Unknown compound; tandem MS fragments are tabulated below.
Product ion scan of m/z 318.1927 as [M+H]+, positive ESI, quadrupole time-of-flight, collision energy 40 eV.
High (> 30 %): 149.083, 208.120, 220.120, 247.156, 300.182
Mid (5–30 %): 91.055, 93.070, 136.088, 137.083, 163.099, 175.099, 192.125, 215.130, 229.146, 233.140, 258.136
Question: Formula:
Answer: C16H23N5O2
Question: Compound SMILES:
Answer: CN1CCN(c2cc(N3CCC(O)(C4CC4)C3)ncn2)CC1=O
